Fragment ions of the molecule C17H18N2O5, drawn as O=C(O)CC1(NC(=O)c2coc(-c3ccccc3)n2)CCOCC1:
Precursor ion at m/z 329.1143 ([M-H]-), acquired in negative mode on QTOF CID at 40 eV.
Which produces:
Big peaks [>30%]:
144.0457, 187.0504
Mid-size peaks [5-30%]:
138.0937, 212.0699
CCS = 185.4
